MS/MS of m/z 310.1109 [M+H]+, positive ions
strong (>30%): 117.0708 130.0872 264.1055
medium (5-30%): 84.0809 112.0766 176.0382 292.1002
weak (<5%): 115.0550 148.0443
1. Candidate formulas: C15H19NO4S (+0.5 ppm), C8H19N7O2S2 (-1.8 ppm), C17H21Cl2N (-4.8 ppm); 42 CHNOPSFCl formulas within 10 ppm
2. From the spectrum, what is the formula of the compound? C15H19NO4S
3. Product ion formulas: 264.1055 C14H18NO2S+, 130.0872 C6H12NO2+, 117.0708 C9H9+
4. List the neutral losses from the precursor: CH2O2 (formic acid (or H2O + CO)) to 264.1055
5. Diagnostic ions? 84.0809 = tetrahydropyridinium (piperidine type)
6. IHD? 7
7. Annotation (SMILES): O=C(O)C1CCCN(S(=O)(=O)C2Cc3ccccc3C2)C1
8. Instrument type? Bruker timsTOF Pro 2
9. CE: 20 eV
10. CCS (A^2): 161.2
